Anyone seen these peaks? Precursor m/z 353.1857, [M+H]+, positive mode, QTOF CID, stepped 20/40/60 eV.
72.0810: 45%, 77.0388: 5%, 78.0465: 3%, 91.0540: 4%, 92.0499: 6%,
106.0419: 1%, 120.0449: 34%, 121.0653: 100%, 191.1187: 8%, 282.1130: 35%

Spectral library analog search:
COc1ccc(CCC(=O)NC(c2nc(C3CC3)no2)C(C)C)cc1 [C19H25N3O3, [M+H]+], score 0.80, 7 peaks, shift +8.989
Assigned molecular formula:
C21H24N2O3
What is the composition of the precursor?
C21H25N2O3+
Key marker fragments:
121.0653 = methoxybenzyl, 91.0540 = benzyl/tropylium, 77.0388 = phenyl
Substructure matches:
amide; methoxy; benzene ring; pyrrolidine
SMILES:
COc1ccc(CCC(=O)Nc2ccccc2C(=O)N2CCCC2)cc1
Identify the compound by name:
3-(4-methoxyphenyl)-N-[2-(pyrrolidine-1-carbonyl)phenyl]propanamide
